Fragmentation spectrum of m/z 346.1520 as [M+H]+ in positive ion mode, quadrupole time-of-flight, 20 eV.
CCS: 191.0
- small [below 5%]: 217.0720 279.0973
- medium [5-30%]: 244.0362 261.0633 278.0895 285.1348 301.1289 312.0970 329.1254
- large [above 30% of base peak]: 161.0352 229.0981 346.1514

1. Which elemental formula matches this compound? C16H19N5O4
2. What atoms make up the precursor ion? C16H20N5O4+
3. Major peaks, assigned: 329.1254 C16H17N4O4+; 312.0970 C16H14N3O4+; 278.0895 C11H12N5O4+; 229.0981 C13H13N2O2+; 161.0352 C8H5N2O2+
4. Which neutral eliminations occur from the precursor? H3N (ammonia) to 329.1254
5. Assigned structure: C(=O)(NC(C(N)=O)C(N)=O)c1ccc2c(c1)[nH]c(=O)n2C1CCCC1
